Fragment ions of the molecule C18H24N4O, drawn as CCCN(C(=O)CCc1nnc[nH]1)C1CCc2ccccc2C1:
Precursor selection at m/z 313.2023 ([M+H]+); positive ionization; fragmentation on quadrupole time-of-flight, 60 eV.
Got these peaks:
91.0549:999[C7H7+] 96.0562:572[C4H6N3+] 103.0549:33[C8H7+] 115.0547:115[C9H7+] 116.0624:219[C9H8+] 124.0509:79[C5H6N3O+] 128.0624:50[C10H8+] 129.0703:128[C10H9+] 131.0861:369[C10H11+]
